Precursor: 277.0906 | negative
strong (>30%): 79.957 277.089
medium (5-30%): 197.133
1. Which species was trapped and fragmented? [M-H]-
2. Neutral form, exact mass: 278.0977
3. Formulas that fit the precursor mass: C13H12F2N4O (-0.1 ppm), C15H18O3S (+0.8 ppm), C8H18N6OS2 (-1.7 ppm), C10H13F3N4O2 (-4.3 ppm), C12H16F2O5 (+4.7 ppm); 13 CHNOPSFCl formulas within 5 ppm
4. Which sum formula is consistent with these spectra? C15H18O3S
5. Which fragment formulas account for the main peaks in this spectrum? 197.133 C15H17-; 79.957 O3S-
6. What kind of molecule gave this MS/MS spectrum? Sesquiterpenoids
7. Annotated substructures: sulfonic acid
8. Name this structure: Gualenic acid
9. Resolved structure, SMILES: Cc1cc(S(=O)(=O)O)c2c(C)ccc(C(C)C)cc1-2
10. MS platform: Orbitrap ID-X, MSn scans merged into one pseudo-MS2
11. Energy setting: NCE 20/30/40/45/60 merged
